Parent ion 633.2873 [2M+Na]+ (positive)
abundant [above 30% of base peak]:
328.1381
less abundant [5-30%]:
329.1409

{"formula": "C14H19N5O3", "precursor_ion": "C28H38N10NaO6+", "instrument": "Bruker timsTOF Pro 2", "collision_energy": "40 eV", "ccs": "240.8"}
